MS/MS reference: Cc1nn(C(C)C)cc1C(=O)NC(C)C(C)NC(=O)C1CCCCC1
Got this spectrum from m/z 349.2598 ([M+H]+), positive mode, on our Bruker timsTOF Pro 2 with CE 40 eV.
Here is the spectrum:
Weak (below 5%): m/z 180.114
Medium (5-30%): m/z 181.171,182.157,222.162
Strong (above 30% of base peak): m/z 109.040,151.087
Collision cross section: 195.8
